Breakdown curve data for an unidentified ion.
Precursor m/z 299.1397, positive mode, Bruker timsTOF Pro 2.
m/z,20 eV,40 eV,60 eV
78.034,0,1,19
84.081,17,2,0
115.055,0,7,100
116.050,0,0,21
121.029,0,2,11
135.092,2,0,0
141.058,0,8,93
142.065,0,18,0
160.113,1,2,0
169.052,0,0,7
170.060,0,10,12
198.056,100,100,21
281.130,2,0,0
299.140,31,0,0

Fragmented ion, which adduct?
[M+H]+
Main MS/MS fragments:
198.056 C12H8NO2+; 170.060 C11H8NO+; 142.065 C10H8N+; 141.058 C10H7N+; 121.029 C7H5O2+; 116.050 C8H6N+; 84.081 C5H10N+; 78.034 C5H4N+
Give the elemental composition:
C17H18N2O3
Assigned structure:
O=C(c1ccc(Oc2cccnc2)cc1)N1CCCC1CO
So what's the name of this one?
[(2S)-1-[4-(pyridin-3-yloxy)benzoyl]pyrrolidin-2-yl]methanol
